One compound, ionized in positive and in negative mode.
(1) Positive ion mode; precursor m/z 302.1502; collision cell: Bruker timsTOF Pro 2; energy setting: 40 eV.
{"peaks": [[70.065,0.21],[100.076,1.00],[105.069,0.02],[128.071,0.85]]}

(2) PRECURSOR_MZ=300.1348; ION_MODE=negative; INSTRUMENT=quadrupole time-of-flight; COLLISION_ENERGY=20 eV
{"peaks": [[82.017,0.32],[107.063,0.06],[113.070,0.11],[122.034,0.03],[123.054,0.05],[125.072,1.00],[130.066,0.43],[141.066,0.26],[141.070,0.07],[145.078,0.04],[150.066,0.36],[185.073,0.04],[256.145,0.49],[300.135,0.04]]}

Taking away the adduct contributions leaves 301.1429 from 302.1502 as [M+H]+; 301.1421 from 300.1348 as [M-H]-.
Which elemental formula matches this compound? C16H19N3O3
Which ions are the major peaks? from the [M-H]- precursor, 256.145 C15H18N3O-; 185.073 C11H9N2O-; 150.066 C7H8N3O-; 145.078 C9H9N2-; 82.017 C3H2N2O-
SMILES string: Cc1ccccc1Cc1noc(CN2CCCC2C(=O)O)n1
